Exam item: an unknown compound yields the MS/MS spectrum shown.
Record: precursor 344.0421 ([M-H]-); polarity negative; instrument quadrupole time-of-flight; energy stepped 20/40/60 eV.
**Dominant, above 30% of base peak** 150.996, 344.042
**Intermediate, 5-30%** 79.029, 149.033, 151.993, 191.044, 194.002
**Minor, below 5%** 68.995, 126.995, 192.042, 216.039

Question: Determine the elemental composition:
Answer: C14H11ClF3N3O2
Question: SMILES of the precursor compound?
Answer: n1c(C(F)(F)F)cc(C(=O)NC2COc3c(Cl)cccc32)n1C
